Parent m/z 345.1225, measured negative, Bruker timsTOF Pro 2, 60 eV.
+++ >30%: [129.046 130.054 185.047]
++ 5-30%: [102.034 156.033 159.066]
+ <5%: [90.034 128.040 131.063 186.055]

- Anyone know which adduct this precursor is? [M-H]-
- Composition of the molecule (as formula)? C17H14N8O
- What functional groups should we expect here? amide; benzene ring; pyridine; pyrazole
- Canonical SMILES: O=C(Cc1ccc(-n2cnnn2)cc1)Nc1cc(-c2ccncc2)n[nH]1
